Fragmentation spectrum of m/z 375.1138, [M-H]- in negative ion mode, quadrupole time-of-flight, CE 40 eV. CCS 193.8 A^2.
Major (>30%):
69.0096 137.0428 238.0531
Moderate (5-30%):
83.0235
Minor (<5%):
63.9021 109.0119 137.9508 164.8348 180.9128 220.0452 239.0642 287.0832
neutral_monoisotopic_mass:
376.1205
Deduce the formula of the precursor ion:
C17H19N4O4S-
Can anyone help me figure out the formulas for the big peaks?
238.0531 C11H12NO3S-; 137.0428 C8H9S-; 69.0096 C2HN2O-
Composition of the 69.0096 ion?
C2HN2O-
Going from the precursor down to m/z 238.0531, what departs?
C6H7N3O
Determine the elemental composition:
C17H20N4O4S
Index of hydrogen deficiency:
10
functional_groups:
amide, morpholine, thiophene
What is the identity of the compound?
N-{2-[3-(1,2,4-oxadiazol-3-yl)morpholin-4-yl]-2-oxoethyl}-4,5,6,7-tetrahydro-1-benzothiophene-2-carboxamide
Write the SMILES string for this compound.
O=C(NCC(=O)N1CCOCC1c1ncon1)c1cc2c(s1)CCCC2
